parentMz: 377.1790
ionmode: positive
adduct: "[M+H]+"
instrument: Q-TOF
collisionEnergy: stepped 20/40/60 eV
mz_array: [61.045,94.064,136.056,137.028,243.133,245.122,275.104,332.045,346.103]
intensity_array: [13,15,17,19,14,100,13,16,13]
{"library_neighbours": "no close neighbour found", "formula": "C19H22F2N4O2", "precursor_ion": "C19H23F2N4O2+", "fragments": "245.122 C10H15F2N4O+, 94.064 C6H8N+", "name": "3-(difluoromethyl)-1-methyl-N-[1-(3-phenylpropanoyl)pyrrolidin-3-yl]-1H-pyrazole-4-carboxamide", "smiles": "Cn1cc(C(=O)NC2CCN(C(=O)CCc3ccccc3)C2)c(C(F)F)n1"}
